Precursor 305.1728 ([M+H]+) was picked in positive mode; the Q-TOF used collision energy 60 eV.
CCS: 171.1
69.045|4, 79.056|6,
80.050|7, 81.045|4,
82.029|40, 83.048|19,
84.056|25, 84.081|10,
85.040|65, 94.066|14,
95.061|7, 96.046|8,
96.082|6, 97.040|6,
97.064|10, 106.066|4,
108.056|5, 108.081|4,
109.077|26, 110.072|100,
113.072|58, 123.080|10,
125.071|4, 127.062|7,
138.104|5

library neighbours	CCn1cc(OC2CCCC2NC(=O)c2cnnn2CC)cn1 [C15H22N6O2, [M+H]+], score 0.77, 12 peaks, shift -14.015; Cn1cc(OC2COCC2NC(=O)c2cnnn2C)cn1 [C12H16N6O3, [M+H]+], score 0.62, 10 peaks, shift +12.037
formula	C14H20N6O2
fragments	113.072 C5H9N2O+; 85.040 C3H5N2O+; 82.029 C4H4NO+
rdbe	8
smiles	CCn1cc(OC2CCCC2NC(=O)c2cnnn2C)cn1
